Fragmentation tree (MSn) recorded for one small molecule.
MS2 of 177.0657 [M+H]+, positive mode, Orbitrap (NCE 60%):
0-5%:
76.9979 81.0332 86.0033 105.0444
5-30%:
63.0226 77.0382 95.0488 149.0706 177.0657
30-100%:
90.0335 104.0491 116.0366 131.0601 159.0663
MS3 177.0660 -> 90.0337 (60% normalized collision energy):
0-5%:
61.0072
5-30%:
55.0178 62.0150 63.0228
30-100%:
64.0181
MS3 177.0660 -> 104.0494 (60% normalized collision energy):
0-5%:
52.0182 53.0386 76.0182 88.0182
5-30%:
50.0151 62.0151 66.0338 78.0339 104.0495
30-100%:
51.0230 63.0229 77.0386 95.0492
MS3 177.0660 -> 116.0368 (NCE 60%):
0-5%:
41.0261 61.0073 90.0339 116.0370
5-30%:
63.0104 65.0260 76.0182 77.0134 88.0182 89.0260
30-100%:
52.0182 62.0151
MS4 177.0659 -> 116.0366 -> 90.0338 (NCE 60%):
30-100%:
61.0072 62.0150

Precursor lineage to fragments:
C9H9N2O2+ -(C2H5O2)-> C7H4N2+ -(CN)-> C6H4N+
{"formula": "C9H8N2O2", "smiles": "Cn1cnc2c(C(=O)O)cccc21"}
